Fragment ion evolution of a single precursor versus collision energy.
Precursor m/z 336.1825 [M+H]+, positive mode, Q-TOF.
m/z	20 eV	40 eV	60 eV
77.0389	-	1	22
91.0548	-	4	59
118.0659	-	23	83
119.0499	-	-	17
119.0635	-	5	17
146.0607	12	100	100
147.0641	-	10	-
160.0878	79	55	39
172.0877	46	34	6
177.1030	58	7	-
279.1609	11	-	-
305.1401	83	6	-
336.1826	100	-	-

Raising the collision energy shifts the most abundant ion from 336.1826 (C19H22N5O+) to 146.0607 (C9H8NO+).
Q: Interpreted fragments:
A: 305.1401 C18H17N4O+; 279.1609 C17H19N4+; 177.1030 C10H13N2O+; 172.0877 C10H10N3+; 160.0878 C9H10N3+; 146.0607 C9H8NO+; 119.0499 C8H7O+; 118.0659 C8H8N+
Q: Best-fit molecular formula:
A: C19H21N5O
Q: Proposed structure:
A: CNC(=O)c1cc(C)ccc1NCc1nnc(-c2ccccc2)n1C
Q: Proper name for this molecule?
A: N,5-dimethyl-2-{[(4-methyl-5-phenyl-4H-1,2,4-triazol-3-yl)methyl]amino}benzamide
